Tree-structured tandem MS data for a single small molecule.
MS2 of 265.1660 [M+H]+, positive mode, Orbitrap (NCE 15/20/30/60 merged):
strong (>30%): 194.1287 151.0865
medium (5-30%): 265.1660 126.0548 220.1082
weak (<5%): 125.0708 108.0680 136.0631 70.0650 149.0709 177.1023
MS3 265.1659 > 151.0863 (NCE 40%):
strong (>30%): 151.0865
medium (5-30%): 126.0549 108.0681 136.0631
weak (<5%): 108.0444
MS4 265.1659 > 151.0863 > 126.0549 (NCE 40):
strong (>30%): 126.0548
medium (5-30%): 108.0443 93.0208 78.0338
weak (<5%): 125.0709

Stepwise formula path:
C13H21N4O2+ -(C5H10N2O)-> C8H11N2O+
MolecularFormula: C13H20N4O2
Predicted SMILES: CCNC(=O)N1CCN(c2cc(OC)ccn2)CC1
